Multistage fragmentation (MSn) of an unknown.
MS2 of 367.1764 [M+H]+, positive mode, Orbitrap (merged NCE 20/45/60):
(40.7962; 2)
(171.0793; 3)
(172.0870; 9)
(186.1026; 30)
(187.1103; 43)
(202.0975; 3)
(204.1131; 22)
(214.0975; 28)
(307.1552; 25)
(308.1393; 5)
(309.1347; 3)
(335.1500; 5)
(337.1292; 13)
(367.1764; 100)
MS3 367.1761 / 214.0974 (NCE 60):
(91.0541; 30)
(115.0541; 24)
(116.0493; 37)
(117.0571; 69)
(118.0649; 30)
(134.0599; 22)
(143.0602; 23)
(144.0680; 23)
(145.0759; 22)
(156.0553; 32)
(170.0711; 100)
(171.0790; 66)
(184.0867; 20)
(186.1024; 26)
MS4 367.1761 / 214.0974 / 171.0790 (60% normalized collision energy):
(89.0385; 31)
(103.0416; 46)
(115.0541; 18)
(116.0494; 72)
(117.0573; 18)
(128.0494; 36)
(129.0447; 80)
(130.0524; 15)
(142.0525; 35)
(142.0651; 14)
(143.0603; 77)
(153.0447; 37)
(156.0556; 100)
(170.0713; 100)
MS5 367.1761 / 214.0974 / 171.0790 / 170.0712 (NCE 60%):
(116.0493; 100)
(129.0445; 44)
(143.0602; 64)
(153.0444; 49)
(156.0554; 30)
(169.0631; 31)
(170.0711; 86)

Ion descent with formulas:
C20H23N4O3+, minus C8H11NO2 gives C12H12N3O+, minus C2H3O gives C10H9N3+, minus H gives C10H8N3+
Question: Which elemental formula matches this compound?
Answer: C20H22N4O3
Question: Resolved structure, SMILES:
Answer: COc1ccc(OC)c(NC(=O)c2c3c(nc4c2c(C)nn4C)CCC3)c1
